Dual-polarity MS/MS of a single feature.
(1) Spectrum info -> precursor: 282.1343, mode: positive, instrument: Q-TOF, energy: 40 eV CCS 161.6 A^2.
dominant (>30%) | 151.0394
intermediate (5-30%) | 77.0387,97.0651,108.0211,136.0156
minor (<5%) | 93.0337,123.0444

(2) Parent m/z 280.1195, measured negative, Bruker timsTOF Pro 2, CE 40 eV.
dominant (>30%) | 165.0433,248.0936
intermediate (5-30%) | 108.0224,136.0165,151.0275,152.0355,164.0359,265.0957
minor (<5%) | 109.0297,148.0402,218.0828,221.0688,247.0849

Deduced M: 281.1270 from 282.1343 as [M+H]+, 281.1268 from 280.1195 as [M-H]-.
Question: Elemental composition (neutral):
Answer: C14H19NO5
Question: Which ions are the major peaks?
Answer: from the [M+H]+ precursor, 151.0394 C8H7O3+, 136.0156 C7H4O3+, 108.0211 C6H4O2+, 97.0651 C6H9O+, 77.0387 C6H5+
Question: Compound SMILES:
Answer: COc1cccc(C(=O)NCC2(O)CCOC2C)c1O
